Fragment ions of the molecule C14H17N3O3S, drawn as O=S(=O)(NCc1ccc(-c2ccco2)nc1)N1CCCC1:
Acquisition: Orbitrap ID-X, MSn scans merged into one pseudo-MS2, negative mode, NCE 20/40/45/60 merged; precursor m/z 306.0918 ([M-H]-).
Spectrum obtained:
INTENSE [>30%]: 63.9623	119.0864	183.0479	226.0983	227.1061	306.0914 | MODERATE [5-30%]: 41.9983	108.0203	291.0676 | FAINT [<5%]: 144.0817	242.1303
